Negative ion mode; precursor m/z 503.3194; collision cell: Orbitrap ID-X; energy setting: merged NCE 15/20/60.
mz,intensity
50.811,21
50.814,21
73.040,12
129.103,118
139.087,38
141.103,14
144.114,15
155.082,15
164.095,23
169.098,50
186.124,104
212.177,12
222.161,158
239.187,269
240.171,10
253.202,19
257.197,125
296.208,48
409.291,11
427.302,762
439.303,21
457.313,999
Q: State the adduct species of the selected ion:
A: [M+HCOO]-
Q: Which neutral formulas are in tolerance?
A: C21H42N6O5 (-1.0 ppm), C29H46O2S (-1.4 ppm), C27H40F2N4 (-2.0 ppm), C29H43FO3 (+3.4 ppm), C26H47FO3S (-3.9 ppm); 24 CHNOPSFCl formulas within 5 ppm
Q: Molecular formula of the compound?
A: C21H42N6O5
Q: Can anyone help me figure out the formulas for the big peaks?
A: 457.313 C21H41N6O5-, 427.302 C20H39N6O4-, 257.197 C12H25N4O2-, 239.187 C12H23N4O-, 222.161 C12H20N3O-
Q: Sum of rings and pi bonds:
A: 4
Q: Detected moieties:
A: amide, alcohol, primary amine
Q: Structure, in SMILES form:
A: CC(C)CC(N)C(=O)NC(CO)C(=O)NC(CCCCN)C(=O)NC(CC(C)C)C(N)=O
Q: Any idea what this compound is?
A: LSKL, Inhibitor of Thrombospondin (TSP-1)
